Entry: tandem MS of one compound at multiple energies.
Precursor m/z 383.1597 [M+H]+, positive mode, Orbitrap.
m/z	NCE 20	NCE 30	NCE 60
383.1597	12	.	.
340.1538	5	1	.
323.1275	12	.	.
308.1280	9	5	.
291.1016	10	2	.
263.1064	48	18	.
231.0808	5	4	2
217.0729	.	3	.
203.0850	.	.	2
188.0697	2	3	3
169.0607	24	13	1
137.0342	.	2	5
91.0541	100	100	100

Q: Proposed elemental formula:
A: C21H22N2O5
Q: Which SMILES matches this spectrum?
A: c1cccc(COc2ccc(C3NC(=O)NC(C)=C3C(=O)OC)cc2OC)c1
